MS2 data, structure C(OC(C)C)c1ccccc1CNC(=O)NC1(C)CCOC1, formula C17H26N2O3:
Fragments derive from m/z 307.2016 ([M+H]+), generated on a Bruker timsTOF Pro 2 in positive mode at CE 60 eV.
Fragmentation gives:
93.0705 999
91.0550 804
120.0815 783
77.0393 390
118.0658 62
146.0607 50
105.0704 46
103.0545 39
119.0495 38
117.0577 37
85.0652 23
